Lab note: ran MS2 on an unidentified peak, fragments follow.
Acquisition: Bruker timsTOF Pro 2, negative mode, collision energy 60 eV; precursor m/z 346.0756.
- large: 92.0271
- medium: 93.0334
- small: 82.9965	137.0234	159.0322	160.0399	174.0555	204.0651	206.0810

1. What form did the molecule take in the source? [M-H]-
2. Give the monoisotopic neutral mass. 347.0827
3. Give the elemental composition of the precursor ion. C17H16NO5S-
4. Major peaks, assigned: 92.0271 C6H4O-
5. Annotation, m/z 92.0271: C6H4O-
6. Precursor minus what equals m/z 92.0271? C11H12NO4S
7. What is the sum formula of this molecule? C17H17NO5S
8. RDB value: 10
9. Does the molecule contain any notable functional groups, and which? carboxylic acid, amide, benzene ring, morpholine, thiophene
10. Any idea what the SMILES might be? O=C(O)C1COCCN1C(=O)c1cccc(OCc2cccs2)c1
11. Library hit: 4-{3-[(thiophen-2-yl)methoxy]benzoyl}morpholine-3-carboxylic acid
